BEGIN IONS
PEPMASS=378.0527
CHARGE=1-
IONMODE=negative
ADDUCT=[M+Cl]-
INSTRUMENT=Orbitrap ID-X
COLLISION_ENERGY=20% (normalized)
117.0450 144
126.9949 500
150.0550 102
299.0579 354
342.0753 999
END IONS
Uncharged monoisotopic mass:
343.0836
Write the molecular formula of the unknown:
C16H14ClN5O2
Note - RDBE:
12
Resolved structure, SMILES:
O=C(COc1ccc(Cl)cc1)NCc1nnnn1-c1ccccc1
